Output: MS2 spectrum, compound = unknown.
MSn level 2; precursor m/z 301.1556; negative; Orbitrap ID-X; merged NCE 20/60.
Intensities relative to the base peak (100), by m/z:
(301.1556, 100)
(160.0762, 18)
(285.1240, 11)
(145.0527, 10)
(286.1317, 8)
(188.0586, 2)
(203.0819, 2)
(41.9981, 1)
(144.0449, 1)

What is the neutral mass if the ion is [M-H]-? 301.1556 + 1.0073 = 302.1629 Da.
Accurate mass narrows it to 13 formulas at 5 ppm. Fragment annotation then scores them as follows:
C17H22N2O3 -0.5 ppm, 100%
C8H24FN6O3P -0.9 ppm, 77%
C10H22N8OS -2.8 ppm, 98%
C11H23N6O2P +2.9 ppm, 58%
C10H19FN8O2 +4.6 ppm, 62%
Fragments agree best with C17H22N2O3, which has 8 rings plus double bonds and a -0.5 ppm error.
The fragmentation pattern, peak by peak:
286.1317 C16H18N2O3-, loss of a methyl radical (CH3)
285.1240 C16H17N2O3-, loss of CH4
160.0762 C10H10NO-, loss of C7H11NO2
145.0527 C9H7NO-, loss of C8H14NO2
Fragment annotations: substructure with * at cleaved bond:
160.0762 *c1ccc2c(c1)C(C)(C)C(=O)N2
Formula C17H22N2O3 - structure CC1(C)C(=O)Nc2ccc(C(=O)NC3CCC(O)CC3)cc21.
